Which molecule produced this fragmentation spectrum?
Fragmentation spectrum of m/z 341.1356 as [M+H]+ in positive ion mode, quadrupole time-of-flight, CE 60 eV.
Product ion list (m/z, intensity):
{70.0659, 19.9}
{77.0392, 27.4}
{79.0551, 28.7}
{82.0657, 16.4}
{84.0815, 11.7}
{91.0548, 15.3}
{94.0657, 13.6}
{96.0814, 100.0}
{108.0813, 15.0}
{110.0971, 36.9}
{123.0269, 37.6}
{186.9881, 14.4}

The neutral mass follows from [M+H]+ as 341.1356 - 1.0073 = 340.1283 Da.
Filtering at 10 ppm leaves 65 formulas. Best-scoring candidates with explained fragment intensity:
C14H18F2N6S +0.4 ppm, 100%
C16H24N2O2S2 +1.2 ppm, 100%
C13H17FN6O4 -3.6 ppm, 96%
C13H22F2N2O4S +4.4 ppm, 100%
C9H21FN8OS2 +5.7 ppm, 100%
Coverage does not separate C16H24N2O2S2 from C14H18F2N6S; the formula is C16H24N2O2S2 (+1.2 ppm, RDBE 6).
Going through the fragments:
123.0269 C7H7S+, loss of C9H18N2O2S
110.0971 C7H12N+, loss of C9H13NO2S2
108.0813 C7H10N+, loss of C9H15NO2S2
96.0814 C6H10N+, loss of C10H15NO2S2
91.0548 C7H7+, loss of C9H18N2O2S2
82.0657 C5H8N+, loss of C11H17NO2S2
79.0551 C6H7+, loss of C10H18N2O2S2
77.0392 C6H5+, loss of C10H20N2O2S2; phenyl
70.0659 C4H8N+, loss of C12H17NO2S2
Each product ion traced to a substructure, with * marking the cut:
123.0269 *c1ccccc1SC
110.0971 *CC1CNCCCC1*
108.0813 *CC1CNCCCC1*
96.0814 *C1CCCNCC1*
Candidate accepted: CSc1ccccc1S(=O)(=O)N1CCCC2CNCCCC21, C16H24N2O2S2.
Exact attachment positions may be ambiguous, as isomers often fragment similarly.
